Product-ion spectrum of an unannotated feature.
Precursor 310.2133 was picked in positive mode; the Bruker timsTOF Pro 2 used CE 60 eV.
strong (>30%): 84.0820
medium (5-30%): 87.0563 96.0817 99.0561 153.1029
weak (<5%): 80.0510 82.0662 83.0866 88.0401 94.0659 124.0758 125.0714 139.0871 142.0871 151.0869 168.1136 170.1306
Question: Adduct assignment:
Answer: [M+H]+
Question: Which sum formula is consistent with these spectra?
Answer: C16H27N3O3
Question: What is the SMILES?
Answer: O=C(COC1CCCCC1)N1CCCC(N2CCNC2=O)C1
